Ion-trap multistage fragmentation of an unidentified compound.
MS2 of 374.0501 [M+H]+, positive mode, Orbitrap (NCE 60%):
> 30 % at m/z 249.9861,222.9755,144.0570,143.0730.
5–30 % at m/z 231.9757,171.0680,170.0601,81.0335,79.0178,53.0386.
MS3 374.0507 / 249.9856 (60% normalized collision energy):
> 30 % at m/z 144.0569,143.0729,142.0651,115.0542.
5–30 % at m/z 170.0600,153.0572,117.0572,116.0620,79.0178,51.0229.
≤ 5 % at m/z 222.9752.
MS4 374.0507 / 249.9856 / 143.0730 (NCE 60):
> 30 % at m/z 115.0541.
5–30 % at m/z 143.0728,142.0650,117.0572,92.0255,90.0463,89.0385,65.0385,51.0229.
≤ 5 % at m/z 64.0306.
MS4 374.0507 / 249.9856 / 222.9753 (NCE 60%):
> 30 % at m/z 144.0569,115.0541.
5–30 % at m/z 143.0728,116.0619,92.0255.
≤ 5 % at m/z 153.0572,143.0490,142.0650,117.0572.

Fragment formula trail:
C17H17BrN3O2+, minus C6H8N2O gives C11H9BrNO+, minus CBrO gives C10H9N+
C17H17BrN3O2+, minus C6H8N2O gives C11H9BrNO+, minus CHN gives C10H8BrO+
FORMULA: C17H16BrN3O2
NAME: N-(3-bromophenyl)-5-[(3,5-dimethyl-1H-pyrazol-1-yl)methyl]-2-furamide
SMILES: Cc1cc(C)n(Cc2ccc(C(=O)Nc3cccc(Br)c3)o2)n1
